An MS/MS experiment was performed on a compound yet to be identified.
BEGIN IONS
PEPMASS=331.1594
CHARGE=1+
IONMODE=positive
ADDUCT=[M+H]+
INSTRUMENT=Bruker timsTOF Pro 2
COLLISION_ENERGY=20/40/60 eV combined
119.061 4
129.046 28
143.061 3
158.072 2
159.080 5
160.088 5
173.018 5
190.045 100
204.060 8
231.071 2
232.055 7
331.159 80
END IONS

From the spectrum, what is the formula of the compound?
C17H22N4OS
Which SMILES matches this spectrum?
Nc1nc(CSCC(=O)NC2CCCCC2)nc2ccccc12
Give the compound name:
2-{[(4-aminoquinazolin-2-yl)methyl]sulfanyl}-N-cyclohexylacetamide
